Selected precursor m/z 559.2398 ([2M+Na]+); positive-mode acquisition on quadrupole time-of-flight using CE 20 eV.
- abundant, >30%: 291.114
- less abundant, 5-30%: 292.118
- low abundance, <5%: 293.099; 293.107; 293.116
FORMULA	C13H20N2O2S
